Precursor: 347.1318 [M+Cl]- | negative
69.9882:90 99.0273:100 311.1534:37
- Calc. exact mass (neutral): 312.1620
- So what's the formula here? C14H24N4O2S
- Which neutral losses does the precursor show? ClH (hydrogen chloride) to 311.1534
- What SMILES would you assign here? CCCc1nnsc1C(=O)NC1CCN(CCOC)CC1
- MS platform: Orbitrap ID-X, MSn scans merged into one pseudo-MS2
- CE: NCE 15/20/40/60 merged
